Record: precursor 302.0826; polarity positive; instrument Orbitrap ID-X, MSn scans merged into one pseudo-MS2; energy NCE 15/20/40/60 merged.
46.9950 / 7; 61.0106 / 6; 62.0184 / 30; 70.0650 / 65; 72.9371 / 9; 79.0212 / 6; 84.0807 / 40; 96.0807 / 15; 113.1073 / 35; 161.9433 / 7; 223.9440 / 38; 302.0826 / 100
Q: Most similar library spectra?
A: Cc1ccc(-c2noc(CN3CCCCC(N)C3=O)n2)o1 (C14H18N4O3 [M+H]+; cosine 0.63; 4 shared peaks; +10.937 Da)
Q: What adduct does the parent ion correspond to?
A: [M+H]+
Q: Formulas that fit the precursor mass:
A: C7H14F2N5O4P (+0.6 ppm), C13H17Cl2N3O (+1.5 ppm), C9H18ClFN3O3P (-1.7 ppm), C10H16N5O2PS (-3.0 ppm); 24 CHNOPSFCl formulas within 5 ppm
Q: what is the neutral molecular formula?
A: C13H17Cl2N3O
Q: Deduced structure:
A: NCC1CCN(CC(=O)Nc2cc(Cl)ccc2Cl)C1
